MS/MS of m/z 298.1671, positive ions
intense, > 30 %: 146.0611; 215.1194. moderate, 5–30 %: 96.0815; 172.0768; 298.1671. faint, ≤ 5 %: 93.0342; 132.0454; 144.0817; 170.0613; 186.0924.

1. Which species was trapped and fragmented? [M+H]+
2. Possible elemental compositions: C16H19N5O (+2.9 ppm), C10H21F2N5O3 (-4.8 ppm), C12H25ClFN3O2 (-7.1 ppm); 19 CHNOPSFCl formulas within 10 ppm
3. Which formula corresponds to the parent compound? C16H19N5O
4. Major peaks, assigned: 215.1194 C13H15N2O+, 186.0924 C12H12NO+, 172.0768 C11H10NO+, 146.0611 C9H8NO+, 96.0815 C6H10N+
5. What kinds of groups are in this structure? tertiary amine, benzene ring, piperidine
6. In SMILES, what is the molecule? Cn1cnnc1CN1CCCC(c2nc3ccccc3o2)C1
7. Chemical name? 2-{1-[(4-methyl-4H-1,2,4-triazol-3-yl)methyl]piperidin-3-yl}-1,3-benzoxazole
8. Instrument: Bruker timsTOF Pro 2
9. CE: 20/40/60 eV combined
10. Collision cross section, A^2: 166.5
